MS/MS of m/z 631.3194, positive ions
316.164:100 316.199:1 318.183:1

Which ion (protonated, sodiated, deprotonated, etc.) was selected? [2M+H]+
What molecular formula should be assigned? C15H20F3N3O
Instrument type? Bruker timsTOF Pro 2
Which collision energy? 40 eV
CCS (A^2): 245.2
